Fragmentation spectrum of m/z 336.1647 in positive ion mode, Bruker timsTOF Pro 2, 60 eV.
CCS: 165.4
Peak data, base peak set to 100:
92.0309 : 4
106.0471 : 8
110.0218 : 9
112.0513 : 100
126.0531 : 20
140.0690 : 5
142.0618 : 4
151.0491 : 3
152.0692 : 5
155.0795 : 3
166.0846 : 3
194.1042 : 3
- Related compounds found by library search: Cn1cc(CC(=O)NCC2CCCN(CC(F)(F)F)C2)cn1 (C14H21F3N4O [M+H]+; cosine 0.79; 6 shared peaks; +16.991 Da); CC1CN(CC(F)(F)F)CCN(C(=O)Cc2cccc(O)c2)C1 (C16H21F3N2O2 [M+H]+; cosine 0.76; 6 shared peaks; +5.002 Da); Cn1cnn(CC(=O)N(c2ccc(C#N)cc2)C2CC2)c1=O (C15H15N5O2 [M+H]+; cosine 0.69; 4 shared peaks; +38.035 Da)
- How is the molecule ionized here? [M+H]+
- Neutral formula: C13H20F3N5O2
- Annotate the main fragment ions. 152.0692 C6H9F3N+, 140.0690 C5H9F3N+, 126.0531 C4H7F3N+, 110.0218 C3H3F3N+, 106.0471 C4H6F2N+
- Assigned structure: CC1CN(CC(F)(F)F)CCN(C(=O)Cn2ncn(C)c2=O)C1
